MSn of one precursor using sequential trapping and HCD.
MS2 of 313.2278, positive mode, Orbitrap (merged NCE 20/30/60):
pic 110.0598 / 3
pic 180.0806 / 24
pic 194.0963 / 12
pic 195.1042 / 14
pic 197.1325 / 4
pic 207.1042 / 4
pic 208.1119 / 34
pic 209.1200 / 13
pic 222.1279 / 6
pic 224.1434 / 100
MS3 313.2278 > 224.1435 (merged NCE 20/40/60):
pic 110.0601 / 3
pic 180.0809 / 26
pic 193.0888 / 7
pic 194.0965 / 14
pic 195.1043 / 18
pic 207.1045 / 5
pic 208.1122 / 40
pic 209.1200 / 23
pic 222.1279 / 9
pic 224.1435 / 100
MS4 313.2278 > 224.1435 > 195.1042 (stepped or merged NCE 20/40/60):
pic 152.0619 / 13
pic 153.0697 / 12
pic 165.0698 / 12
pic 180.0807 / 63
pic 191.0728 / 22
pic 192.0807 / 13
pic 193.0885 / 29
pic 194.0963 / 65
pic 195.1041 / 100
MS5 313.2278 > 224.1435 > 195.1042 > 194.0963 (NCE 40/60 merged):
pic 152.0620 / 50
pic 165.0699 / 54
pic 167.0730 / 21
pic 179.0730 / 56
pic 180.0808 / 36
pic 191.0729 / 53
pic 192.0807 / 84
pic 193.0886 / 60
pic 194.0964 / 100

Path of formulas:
C20H29N2O+ -(C4H11NO)-> C16H18N+ -(C2H5)-> C14H13N+ -(H)-> C14H12N+
Fragmented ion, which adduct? [M+H]+
What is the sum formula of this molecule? C20H28N2O
Enter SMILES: C(C)c1cccc(CC)c1C(OCCN(C)C)c1ccncc1
